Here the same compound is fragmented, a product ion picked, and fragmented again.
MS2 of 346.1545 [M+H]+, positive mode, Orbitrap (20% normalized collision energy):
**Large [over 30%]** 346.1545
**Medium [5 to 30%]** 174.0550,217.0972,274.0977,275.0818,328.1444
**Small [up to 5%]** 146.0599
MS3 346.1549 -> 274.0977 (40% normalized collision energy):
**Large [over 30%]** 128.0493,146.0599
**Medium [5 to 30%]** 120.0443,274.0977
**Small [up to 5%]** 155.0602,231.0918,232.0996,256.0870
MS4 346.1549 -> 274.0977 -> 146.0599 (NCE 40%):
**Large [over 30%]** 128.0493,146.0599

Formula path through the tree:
C21H20N3O2+ -(C4H8O)-> C17H12N3O+ -(C8H4N2)-> C9H8NO+
Question: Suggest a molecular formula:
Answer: C21H19N3O2
Question: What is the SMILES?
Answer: CCC1COC(c2ccccc2NC(=O)c2ccc3ccccc3n2)=N1
